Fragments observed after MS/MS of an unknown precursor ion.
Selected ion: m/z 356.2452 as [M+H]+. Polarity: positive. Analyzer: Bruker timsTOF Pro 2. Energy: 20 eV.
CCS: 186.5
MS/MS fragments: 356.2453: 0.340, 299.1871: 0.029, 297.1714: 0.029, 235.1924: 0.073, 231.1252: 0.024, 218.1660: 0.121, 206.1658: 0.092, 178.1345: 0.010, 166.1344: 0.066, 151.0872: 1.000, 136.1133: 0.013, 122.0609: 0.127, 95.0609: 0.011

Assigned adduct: [M+H]+. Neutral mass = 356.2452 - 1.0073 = 355.2379 Da.
Of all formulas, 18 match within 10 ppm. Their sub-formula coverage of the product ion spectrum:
C12H31ClFN9 +1.2 ppm, 88%
C17H30FN5O2 -1.2 ppm, 88%
C20H29N5O +2.0 ppm, 91%
C18H34N3O2P -2.6 ppm, 92%
C17H33N5OS -7.5 ppm, 86%
Parsimony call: C20H29N5O (+2.0 ppm, RDBE 9) beats C18H34N3O2P, which covers the fragments equally but needs more heteroatom kinds.
Can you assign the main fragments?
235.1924 C13H23N4+, loss of C7H7NO
218.1660 C13H20N3+, loss of C7H10N2O
206.1658 C12H20N3+, loss of C8H10N2O
166.1344 C9H16N3+, loss of C11H14N2O
151.0872 C8H11N2O+, loss of C12H19N3
122.0609 C7H8NO+, loss of C13H22N4
Putative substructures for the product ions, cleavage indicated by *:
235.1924 *NCC1CCCN(C2CC2)C1c1ccnn1C
218.1660 *CC1CCCN(C2CC2)C1c1ccnn1C
206.1658 *C1CCCN(C2CC2)C1c1ccnn1C
151.0872 *CNCc1nc(C)ccc1O
Conclusion: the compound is Cc1ccc(O)c(CNCC2CCCN(C3CC3)C2c2ccnn2C)n1, formula C20H29N5O.
